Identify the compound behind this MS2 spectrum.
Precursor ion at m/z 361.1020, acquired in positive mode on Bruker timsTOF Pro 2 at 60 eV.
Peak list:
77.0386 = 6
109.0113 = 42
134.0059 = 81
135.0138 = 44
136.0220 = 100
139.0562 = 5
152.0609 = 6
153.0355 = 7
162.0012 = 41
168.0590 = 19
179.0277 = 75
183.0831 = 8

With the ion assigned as [M+H]+, the free molecule has mass 361.1020 - 1.0073 = 360.0947.
Formula: C18H17FN2O3S, +0.9 ppm, RDBE 11 (one of 123 candidates at 10 ppm).
The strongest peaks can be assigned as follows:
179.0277 C8H7N2OS+, loss of C10H11FO2
162.0012 C8H4NOS+, loss of C10H14FNO2
136.0220 C7H6NS+, loss of C11H12FNO3
135.0138 C7H5NS+, loss of C11H13FNO3
134.0059 C7H4NS+, loss of C11H14FNO3
Parts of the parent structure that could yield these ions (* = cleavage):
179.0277 *NC(=O)c1ccc2ncsc2c1
162.0012 *C(=O)c1ccc2ncsc2c1
136.0220 *c1ccc2ncsc2c1
135.0138 *c1ccc2ncsc2c1
We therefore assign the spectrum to C(=O)(NC(C)c1cc(OC)c(OC)cc1F)c1ccc2ncsc2c1, a compound of formula C18H17FN2O3S.
Note: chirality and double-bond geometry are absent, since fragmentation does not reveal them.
